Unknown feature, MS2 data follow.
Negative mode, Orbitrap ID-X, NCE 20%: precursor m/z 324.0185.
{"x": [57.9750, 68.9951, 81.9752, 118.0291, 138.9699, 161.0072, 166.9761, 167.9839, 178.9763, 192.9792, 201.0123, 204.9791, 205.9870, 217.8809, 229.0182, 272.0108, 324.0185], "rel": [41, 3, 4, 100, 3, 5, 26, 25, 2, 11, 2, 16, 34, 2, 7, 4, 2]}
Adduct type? [M-H]-
Calculated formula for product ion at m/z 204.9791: C5F3N4S-
Going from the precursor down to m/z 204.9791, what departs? C7H5NO
Write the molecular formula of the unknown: C12H6F3N5OS
Please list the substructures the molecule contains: benzene ring; trifluoromethyl
Structure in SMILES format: FC(F)(F)c1nnc2sc(Cc3noc4ccccc34)nn12
Substance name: 3-{[3-(trifluoromethyl)[1,2,4]triazolo[3,4-b][1,3,4]thiadiazol-6-yl]methyl}-1,2-benzisoxazole
